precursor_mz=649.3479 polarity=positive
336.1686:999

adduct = [2M+Na]+
formula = C18H23N3O2
instrument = Bruker timsTOF Pro 2
collision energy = 20/40/60 eV combined
ccs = 247.7
